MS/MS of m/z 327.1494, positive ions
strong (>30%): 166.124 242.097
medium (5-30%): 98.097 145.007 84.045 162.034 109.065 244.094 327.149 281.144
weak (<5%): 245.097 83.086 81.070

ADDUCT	[M+H]+
CANDIDATE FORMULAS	C12H16F2N8O (+1.9 ppm), C11H20F6N2O2 (-2.4 ppm), C14H22N4O3S (+2.6 ppm), C13H27ClN2O3S (-3.0 ppm), C13H25Cl2FN4 (-5.8 ppm); 43 CHNOPSFCl formulas within 10 ppm
FORMULA	C14H22N4O3S
RDBE	6
SMILES	C=CCNC(=O)C1(NS(=O)(=O)c2cnn(C)c2)CCCCC1
NAME	1-(1-methyl-1H-pyrazole-4-sulfonamido)-N-(prop-2-en-1-yl)cyclohexane-1-carboxamide
INSTRUMENT	Bruker timsTOF Pro 2
COLLISION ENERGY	20 eV
CCS	174.0
